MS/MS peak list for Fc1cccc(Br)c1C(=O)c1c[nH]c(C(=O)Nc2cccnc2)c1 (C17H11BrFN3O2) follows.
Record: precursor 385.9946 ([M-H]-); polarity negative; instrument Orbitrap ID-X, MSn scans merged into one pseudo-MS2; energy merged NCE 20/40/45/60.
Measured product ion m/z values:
strong (>30%): 78.919 [Br-] 186.036 [C11H5FNO-] 245.955 [C11H5BrNO-] 385.993 [C17H10BrFN3O2-]
medium (5-30%): 100.019 120.025 138.035 306.067 [C17H9FN3O2-]
